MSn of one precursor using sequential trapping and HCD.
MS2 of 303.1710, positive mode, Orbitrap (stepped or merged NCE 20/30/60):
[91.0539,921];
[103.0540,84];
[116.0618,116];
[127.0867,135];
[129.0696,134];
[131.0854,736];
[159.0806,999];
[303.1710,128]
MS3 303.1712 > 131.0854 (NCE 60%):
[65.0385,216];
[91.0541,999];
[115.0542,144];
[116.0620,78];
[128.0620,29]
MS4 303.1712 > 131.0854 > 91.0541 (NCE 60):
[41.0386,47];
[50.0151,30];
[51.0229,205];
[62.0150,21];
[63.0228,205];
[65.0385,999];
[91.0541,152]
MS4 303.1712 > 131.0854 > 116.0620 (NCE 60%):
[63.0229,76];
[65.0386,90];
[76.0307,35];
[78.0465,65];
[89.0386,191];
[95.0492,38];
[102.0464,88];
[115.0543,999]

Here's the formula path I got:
C17H23N2O3+ -(C7H12N2O3)-> C10H11+ -(C3H4)-> C7H7+
C17H23N2O3+ -(C7H12N2O3)-> C10H11+ -(CH3)-> C9H8+
{"adduct": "[M+H]+", "formula": "C17H22N2O3", "smiles": "NC(=O)C1(O)CCN(C(=O)C2(Cc3ccccc3)CC2)CC1"}
